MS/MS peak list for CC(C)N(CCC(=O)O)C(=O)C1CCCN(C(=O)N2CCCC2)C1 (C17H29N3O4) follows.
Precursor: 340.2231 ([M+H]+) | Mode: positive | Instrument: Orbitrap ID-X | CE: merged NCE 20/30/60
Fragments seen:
strong (>30%): 98.0596 [C5H8NO+] 209.1284 [C11H17N2O2+]
medium (5-30%): 55.0540 [C4H7+] 72.0804 [C4H10N+] 84.0804 [C5H10N+] 114.0909 [C6H12NO+] 128.0701 [C6H10NO2+] 160.1119 181.1332 [C10H17N2O+] 197.1283 [C10H17N2O2+] 269.1497 [C13H21N2O4+] 340.2222 [C17H30N3O4+]
